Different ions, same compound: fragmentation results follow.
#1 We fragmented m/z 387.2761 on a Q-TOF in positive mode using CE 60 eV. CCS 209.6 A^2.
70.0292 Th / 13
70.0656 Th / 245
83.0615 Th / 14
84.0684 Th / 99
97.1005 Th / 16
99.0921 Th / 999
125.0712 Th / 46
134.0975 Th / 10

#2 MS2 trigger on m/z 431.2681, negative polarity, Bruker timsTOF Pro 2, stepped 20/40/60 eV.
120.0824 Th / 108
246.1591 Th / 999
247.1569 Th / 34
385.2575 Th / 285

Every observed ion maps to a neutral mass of 386.2688 from 387.2761 as [M+H]+, 386.2699 from 431.2681 as [M+HCOO]-.
Formula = C22H34N4O2
Fragments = from the [M+H]+ precursor, 125.0712 C6H9N2O+, 99.0921 C5H11N2+, 84.0684 C4H8N2+, 70.0656 C4H8N+
Smiles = CCc1ccccc1NC(=O)CN1CCN(C(=O)NC2CCC(C)CC2)CC1
Name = 4-{[(2-ethylphenyl)carbamoyl]methyl}-N-(4-methylcyclohexyl)piperazine-1-carboxamide
